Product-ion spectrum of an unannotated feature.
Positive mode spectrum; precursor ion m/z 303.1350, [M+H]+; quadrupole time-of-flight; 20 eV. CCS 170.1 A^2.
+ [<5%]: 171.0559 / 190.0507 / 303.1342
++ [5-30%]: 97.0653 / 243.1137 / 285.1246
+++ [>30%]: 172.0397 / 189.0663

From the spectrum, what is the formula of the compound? C16H18N2O4
Which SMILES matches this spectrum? CCC(C)(CC(=O)O)NC(=O)c1coc(-c2ccccc2)n1
